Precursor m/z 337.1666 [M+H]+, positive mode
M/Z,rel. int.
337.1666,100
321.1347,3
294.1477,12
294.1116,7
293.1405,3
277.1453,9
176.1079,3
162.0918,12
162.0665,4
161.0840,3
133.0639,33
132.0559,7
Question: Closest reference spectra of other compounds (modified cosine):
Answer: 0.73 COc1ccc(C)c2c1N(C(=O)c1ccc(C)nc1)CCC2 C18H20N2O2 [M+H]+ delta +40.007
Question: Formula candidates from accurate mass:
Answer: C13H25ClF4N2O (+0.5 ppm), C19H20N4O2 (+2.1 ppm), C13H22F2N4O4 (-4.7 ppm), C14H20F4N4O (+5.9 ppm), C14H26FN2O4P (-6.2 ppm); 44 CHNOPSFCl formulas within 10 ppm
Question: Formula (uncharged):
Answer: C19H20N4O2
Question: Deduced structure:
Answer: COc1ccc(C)c2c1N(C(=O)c1ccc3nnc(C)n3c1)CCC2
Question: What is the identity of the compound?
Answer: 8-methoxy-5-methyl-1-{3-methyl-[1,2,4]triazolo[4,3-a]pyridine-6-carbonyl}-1,2,3,4-tetrahydroquinoline
Question: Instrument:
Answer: Bruker timsTOF Pro 2
Question: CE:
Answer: 20/40/60 eV combined
Question: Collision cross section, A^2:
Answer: 177.2
